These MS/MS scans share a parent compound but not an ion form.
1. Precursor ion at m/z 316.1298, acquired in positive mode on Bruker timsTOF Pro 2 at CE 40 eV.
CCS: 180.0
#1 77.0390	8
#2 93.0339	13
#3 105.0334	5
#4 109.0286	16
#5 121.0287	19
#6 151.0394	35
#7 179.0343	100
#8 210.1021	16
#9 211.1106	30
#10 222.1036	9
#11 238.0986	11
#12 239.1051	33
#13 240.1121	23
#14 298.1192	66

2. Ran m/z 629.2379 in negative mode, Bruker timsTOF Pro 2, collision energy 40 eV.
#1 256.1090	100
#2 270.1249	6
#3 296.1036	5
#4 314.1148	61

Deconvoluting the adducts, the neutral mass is 315.1225 from 316.1298 as [M+H]+, 315.1226 from 629.2379 as [2M-H]-.
formula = C16H17N3O4
fragments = from the [2M-H]- precursor, 314.1148 C16H16N3O4-; 296.1036 C16H14N3O3-; 270.1249 C15H16N3O2-; 256.1090 C14H14N3O2-
name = 2-{3-[(3-cyclopropyl-4-methyl-1H-pyrazol-5-yl)carbamoyl]phenoxy}acetic acid
smiles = Cc1c(C2CC2)n[nH]c1NC(=O)c1cccc(OCC(=O)O)c1
